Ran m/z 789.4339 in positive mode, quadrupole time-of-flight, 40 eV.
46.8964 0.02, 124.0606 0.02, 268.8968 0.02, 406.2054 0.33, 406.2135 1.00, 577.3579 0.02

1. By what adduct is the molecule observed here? [2M+Na]+
2. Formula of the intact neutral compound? C22H29N3O3
